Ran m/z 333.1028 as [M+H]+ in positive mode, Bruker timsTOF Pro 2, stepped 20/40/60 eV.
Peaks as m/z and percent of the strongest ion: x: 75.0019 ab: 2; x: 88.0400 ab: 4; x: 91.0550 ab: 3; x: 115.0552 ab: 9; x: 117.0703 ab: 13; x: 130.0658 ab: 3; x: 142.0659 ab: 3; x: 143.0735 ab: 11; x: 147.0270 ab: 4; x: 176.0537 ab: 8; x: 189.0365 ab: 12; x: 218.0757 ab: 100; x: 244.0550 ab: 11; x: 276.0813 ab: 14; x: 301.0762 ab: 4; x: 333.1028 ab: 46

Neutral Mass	332.0943
Neutral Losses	CH4O (methanol) to 301.0762
Formula	C15H16N4O3S
Rdbe	10
Smiles	COC(=O)NCC(=O)Nc1nnc(C2(c3ccccc3)CC2)s1
